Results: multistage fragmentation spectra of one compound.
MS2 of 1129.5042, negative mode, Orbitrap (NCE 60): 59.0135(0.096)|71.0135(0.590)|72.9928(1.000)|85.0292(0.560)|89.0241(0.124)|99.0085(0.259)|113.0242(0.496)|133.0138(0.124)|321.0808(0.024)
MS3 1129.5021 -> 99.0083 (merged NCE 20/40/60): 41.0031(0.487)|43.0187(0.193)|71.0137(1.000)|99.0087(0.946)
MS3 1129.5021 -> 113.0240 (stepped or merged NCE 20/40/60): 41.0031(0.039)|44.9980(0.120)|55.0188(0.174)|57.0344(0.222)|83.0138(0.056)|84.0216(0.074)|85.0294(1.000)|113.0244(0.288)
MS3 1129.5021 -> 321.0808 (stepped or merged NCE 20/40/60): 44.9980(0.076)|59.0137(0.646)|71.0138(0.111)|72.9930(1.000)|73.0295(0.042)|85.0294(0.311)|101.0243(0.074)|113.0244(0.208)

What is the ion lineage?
C54H81O25- -(C50H78O22)-> C4H3O3-
C54H81O25- -(C49H76O22)-> C5H5O3-
C54H81O25- -(C42H64O15)-> C12H17O10-
Ionization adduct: [M-H]-. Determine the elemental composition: C54H82O25. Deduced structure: CC1OC(OC2C(OC3C(OC4C(OC5CCC6(C)C(CCC7(C)C6CC=C6C8CC(C)(C(=O)O)CCC8(C)CCC67C)C5(C)C)OC(C(=O)O)C(O)C4O)OC(C(=O)O)C(O)C3O)OC(C(=O)O)C(O)C2O)C(O)C(O)C1O.
